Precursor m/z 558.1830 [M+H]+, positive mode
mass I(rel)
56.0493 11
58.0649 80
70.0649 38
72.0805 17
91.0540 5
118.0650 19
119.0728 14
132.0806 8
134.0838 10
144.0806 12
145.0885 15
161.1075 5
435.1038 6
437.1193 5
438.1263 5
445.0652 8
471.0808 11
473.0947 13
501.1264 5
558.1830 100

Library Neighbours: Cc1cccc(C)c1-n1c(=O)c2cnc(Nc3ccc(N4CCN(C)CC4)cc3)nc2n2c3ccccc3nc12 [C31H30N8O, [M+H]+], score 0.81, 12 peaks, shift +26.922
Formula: C29H28ClN7OS
Precursor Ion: C29H29ClN7OS+
Fragments: 145.0885 C10H11N+; 118.0650 C8H8N+; 72.0805 C4H10N+; 70.0649 C4H8N+; 58.0649 C3H8N+
Rdbe: 19
Class: Diazinanes / Piperazines
Smiles: CCn1c(=O)c(-c2ccc(-c3cncs3)cc2Cl)cc2cnc(Nc3ccc(N4CCN(C)CC4)cc3)nc21
Instrument: Orbitrap ID-X
Collision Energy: stepped or merged NCE 15/20/60
